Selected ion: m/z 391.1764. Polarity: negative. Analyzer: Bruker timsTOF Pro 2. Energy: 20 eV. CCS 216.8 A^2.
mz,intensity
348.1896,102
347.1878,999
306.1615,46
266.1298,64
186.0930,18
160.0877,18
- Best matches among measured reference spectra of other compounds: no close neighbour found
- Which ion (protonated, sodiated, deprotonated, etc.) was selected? [M-H]-
- Suggest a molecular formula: C22H24N4O3
- Assign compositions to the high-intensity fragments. 347.1878 C21H23N4O-
- Which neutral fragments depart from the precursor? CO2 (carbon dioxide) to 347.1878
- Can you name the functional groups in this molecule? carboxylic acid, amide, benzene ring, piperidine, pyrazole, pyrimidine
- Suggested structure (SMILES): Cc1cc(C)n2nc(C)c(C(=O)N3CCC(C(=O)O)(c4ccccc4)CC3)c2n1
- State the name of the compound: 4-phenyl-1-{2,5,7-trimethylpyrazolo[1,5-a]pyrimidine-3-carbonyl}piperidine-4-carboxylic acid
